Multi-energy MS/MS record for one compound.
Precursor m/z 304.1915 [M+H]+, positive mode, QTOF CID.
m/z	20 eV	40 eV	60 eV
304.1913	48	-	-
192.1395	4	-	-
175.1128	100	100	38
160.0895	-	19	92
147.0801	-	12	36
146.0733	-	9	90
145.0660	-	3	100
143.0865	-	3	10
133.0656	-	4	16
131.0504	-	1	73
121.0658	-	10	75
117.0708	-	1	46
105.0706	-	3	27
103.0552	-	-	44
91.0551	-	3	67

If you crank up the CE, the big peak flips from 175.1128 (C12H15O+) to 145.0660 (C10H9O+).
Fragments: 175.1128 C12H15O+, 160.0895 C11H12O+, 146.0733 C10H10O+, 145.0660 C10H9O+, 143.0865 C11H11+, 133.0656 C9H9O+, 131.0504 C9H7O+, 121.0658 C8H9O+
Formula: C18H25NO3
Smiles: COc1ccc2c(c1)CCCC2CNC(=O)C1CCCOC1
